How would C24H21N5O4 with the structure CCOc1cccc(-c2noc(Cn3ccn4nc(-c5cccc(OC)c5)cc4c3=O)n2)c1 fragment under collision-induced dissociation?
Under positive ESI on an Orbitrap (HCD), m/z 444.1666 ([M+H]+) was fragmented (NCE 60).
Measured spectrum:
MZ & intensity \\
121.0391 & 11.3 \\
121.0643 & 12.1 \\
134.0598 & 3.3 \\
181.0631 & 7.3 \\
183.0784 & 3.3 \\
193.0632 & 3.5 \\
199.0860 & 3.9 \\
209.0583 & 16.3 \\
211.0736 & 7.8 \\
224.0818 & 17.6 \\
226.0732 & 11.2 \\
226.0977 & 12.6 \\
239.0682 & 3.7 \\
242.0923 & 33.7 \\
254.0923 & 100.0 \\
255.0997 & 3.3 \\
